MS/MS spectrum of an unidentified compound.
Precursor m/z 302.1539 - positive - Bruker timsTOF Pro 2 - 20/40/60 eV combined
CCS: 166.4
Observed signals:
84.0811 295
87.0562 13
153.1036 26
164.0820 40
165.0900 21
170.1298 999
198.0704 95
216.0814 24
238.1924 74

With [M+H]+ as the ion type, we get M = 302.1539 - 1.0073 = 301.1466.
10 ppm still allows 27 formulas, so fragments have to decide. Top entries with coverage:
C11H17F2N7O +1.2 ppm, 95%
C13H23N3O3S +2.0 ppm, 100%
C8H18F3N7O2 -2.6 ppm, 93%
Consensus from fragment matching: C13H23N3O3S (+2.0 ppm error, RDBE 4).
Fragments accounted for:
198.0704 C8H12N3OS+, loss of C5H12O2
170.1298 C8H16N3O+, loss of C5H8O2S
84.0811 C5H10N+, loss of C8H14N2O3S; tetrahydropyridinium (piperidine type)
Pretty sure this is CC1(CS(=O)(=O)N2CCCC(N3CCNC3=O)C2)CC1 - formula checks out as C13H23N3O3S.
